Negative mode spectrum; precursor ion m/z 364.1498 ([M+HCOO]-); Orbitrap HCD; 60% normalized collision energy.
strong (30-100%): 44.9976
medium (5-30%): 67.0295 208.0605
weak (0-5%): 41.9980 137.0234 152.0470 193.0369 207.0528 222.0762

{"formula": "C16H21N3O4", "smiles": "COc1cc(C(=O)NCCCn2ccnc2)cc(OC)c1OC"}
